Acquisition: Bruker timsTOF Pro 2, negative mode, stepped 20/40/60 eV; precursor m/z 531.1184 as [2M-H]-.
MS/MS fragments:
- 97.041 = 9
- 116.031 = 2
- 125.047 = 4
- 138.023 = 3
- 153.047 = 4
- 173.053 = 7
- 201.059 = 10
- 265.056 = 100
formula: C8H9F3N4O3
smiles: Cn1cc(C(=O)NC(CC(=O)O)C(F)(F)F)nn1
